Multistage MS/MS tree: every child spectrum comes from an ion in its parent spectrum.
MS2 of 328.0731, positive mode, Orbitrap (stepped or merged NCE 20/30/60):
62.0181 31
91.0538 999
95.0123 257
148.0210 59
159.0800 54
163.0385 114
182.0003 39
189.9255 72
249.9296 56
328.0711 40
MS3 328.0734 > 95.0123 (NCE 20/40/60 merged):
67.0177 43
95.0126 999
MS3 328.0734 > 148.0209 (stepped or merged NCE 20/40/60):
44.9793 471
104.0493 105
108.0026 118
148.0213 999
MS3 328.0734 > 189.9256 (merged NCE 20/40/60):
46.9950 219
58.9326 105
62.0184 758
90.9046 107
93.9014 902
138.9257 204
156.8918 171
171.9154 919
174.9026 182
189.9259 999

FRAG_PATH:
C18H15ClNO3+ -(C13H12ClNO)-> C5H3O2+
Which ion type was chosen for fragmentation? [M+H]+. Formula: C18H14ClNO3. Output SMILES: O=C(Nc1cc(Cl)ccc1OCc1ccccc1)c1ccco1.
